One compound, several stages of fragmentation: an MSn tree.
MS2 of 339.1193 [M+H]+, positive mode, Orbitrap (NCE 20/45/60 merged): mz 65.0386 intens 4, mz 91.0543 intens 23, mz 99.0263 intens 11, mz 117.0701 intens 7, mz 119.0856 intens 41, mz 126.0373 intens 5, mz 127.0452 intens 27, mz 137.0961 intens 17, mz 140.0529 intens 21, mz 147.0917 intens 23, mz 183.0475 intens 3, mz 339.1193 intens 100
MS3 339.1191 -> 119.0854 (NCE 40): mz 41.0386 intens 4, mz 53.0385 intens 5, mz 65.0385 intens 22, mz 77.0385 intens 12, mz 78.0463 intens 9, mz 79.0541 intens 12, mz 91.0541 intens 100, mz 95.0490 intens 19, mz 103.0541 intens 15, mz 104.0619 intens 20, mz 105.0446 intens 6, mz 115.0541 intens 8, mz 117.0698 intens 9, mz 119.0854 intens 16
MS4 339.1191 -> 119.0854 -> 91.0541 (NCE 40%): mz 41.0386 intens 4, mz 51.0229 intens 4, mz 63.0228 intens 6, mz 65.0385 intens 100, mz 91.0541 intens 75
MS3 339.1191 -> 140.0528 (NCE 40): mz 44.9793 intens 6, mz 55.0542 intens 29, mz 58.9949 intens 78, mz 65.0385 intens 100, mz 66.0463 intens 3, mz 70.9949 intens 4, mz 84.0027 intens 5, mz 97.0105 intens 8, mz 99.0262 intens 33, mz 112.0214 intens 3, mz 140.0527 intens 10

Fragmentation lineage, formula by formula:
C16H23N2O2S2+ -(C7H12N2O2S2)-> C9H11+ -(C2H4)-> C7H7+
C16H23N2O2S2+ -(C9H13NO2S)-> C7H10NS+
1. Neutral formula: C16H22N2O2S2
2. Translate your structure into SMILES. Cc1cc(S(=O)(=O)NCCc2sc(C)nc2C)c(C)cc1C
